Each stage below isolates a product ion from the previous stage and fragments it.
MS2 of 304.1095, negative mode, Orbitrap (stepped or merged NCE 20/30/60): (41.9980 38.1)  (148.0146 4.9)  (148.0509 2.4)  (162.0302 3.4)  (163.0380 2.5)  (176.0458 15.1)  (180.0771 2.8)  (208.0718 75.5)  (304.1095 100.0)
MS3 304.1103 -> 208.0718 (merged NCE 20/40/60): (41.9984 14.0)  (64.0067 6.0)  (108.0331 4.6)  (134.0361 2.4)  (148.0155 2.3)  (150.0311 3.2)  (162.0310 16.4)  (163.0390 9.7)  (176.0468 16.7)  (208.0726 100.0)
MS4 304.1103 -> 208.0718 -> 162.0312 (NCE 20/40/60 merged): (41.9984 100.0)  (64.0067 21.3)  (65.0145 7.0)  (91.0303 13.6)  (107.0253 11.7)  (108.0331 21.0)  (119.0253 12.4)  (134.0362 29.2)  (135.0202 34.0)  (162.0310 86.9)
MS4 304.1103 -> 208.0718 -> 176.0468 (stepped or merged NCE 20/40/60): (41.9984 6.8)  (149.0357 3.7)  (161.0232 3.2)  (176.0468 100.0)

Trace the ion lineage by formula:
C15H15FN3O3- -(C6H5F)-> C9H10N3O3- -(C2H6O)-> C7H4N3O2-
C15H15FN3O3- -(C6H5F)-> C9H10N3O3- -(CH4O)-> C8H6N3O2-
- Which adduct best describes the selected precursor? [M-H]-
- Suggest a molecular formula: C15H16FN3O3
- Structure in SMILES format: N1C(=O)NC2=C(C(=O)N(CCOC)C2)C1c1ccccc1F
